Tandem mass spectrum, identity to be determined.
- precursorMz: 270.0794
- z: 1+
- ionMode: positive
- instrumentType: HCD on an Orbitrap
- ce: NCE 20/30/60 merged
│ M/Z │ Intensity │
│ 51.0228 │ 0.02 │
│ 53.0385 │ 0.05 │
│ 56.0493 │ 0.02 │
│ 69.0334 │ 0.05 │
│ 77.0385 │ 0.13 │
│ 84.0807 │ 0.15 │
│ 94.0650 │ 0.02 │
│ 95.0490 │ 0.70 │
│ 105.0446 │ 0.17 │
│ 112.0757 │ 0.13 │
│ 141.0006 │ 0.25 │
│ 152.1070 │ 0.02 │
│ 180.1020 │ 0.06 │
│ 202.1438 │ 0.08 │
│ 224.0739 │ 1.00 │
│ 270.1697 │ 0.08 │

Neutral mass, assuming [M+H]+: 270.0794 - 1.0073 = 269.0721 Da.
Against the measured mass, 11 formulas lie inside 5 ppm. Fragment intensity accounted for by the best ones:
C12H15NO4S -0.2 ppm, 91%
C10H9F2N5O2 -1.1 ppm, 85%
C11H13FN3O2P -3.0 ppm, 53%
Checked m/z 141.0006 again - fits C6H5O2S+ under C12H15NO4S, nothing fits under C10H9F2N5O2.
The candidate C12H15NO4S wins on explained fragment intensity; error -0.2 ppm, RDBE 6.
Explaining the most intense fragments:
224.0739 C11H14NO2S+, loss of formic acid (or H2O + CO) (CH2O2)
141.0006 C6H5O2S+, loss of C6H11NO2
95.0490 C6H7O+, loss of C6H9NO3S
84.0807 C5H10N+, loss of C7H6O4S; tetrahydropyridinium (piperidine type)
77.0385 C6H5+, loss of C6H11NO4S; phenyl
Taken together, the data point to C1CCCN(S(=O)(=O)c2ccccc2)C1C(=O)O (C12H15NO4S).
